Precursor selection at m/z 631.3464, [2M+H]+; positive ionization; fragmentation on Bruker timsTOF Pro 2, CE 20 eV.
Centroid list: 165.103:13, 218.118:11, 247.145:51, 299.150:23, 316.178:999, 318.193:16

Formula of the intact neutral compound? C16H21N5O2
Formula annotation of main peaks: 316.178 C16H22N5O2+; 247.145 C14H19N2O2+
Suggested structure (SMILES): NC1CC12CCC(NC(=O)c1ccc(Cn3ccnn3)o1)CC2
